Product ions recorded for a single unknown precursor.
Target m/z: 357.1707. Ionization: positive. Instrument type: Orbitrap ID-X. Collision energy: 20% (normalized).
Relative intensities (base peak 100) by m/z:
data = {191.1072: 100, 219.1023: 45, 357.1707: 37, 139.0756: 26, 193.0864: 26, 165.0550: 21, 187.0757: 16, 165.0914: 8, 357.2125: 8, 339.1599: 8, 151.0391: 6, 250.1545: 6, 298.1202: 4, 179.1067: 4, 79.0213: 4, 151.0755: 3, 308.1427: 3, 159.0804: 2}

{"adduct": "[M+H]+", "neutral_mass": "356.1624", "precursor_ion": "C21H25O5+", "formula": "C21H24O5", "name": "Carinatone", "smiles": "C=CCc1cc(OC)c(O)c(C(C)C(=O)c2ccc(OC)c(OC)c2)c1"}
